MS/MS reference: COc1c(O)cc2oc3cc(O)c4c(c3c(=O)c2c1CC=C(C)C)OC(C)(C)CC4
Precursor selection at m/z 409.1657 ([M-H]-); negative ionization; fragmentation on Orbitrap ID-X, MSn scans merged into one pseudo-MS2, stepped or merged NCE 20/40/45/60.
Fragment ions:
Dominant, >30%: m/z 409.166 [C24H25O6-],351.086 [C20H15O6-],295.024
Intermediate, 5-30%: m/z 394.142 [C23H22O6-],339.087 [C19H15O6-],338.079 [C19H14O6-],283.024 [C15H7O6-],267.030 [C15H7O5-],239.035 [C14H7O4-],211.040 [C13H7O3-]
Minor, <5%: m/z 353.102 [C20H17O6-],183.045
